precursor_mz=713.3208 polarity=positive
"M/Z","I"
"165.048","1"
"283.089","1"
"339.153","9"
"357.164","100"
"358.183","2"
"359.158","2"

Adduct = [2M+H]+
Formula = C20H24N2O2S
Smiles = Cc1nc2ccc(NC(=O)CC34CC5CC(CC(O)(C5)C3)C4)cc2s1
Name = 2-(3-hydroxyadamantan-1-yl)-N-(2-methyl-1,3-benzothiazol-6-yl)acetamide
Instrument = Bruker timsTOF Pro 2
Collision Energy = 20/40/60 eV combined
Ccs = 271.1
